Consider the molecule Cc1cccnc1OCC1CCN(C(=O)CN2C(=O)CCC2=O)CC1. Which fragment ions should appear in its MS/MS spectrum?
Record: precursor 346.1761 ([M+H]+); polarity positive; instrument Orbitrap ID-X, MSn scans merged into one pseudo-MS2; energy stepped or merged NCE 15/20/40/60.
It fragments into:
41.0386 3 C3H5+
55.0179 4 C3H3O+
56.0495 5 C3H6N+
81.0695 3 C6H9+
84.0443 26 C4H6NO+
98.0962 100 C6H12N+
110.0597 8 C6H8NO+
112.0392 32 C5H6NO2+
140.0340 5 C6H6NO3+
237.1234 62 C12H17N2O3+
346.1752 12 C18H24N3O4+
